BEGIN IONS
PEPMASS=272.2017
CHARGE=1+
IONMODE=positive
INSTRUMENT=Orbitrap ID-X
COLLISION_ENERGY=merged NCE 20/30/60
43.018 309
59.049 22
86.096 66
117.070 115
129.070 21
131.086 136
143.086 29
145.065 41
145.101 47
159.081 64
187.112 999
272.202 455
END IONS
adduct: [M+H]+
fragments: 187.112 C13H15O+; 131.086 C10H11+; 43.018 C2H3O+
neutral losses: C5H11N (piperidine) to 187.112
formula: C18H25NO
class: Tetralins
name: Nepinalone
smiles: CC1(CCN2CCCCC2)C(=O)CCc2ccccc21
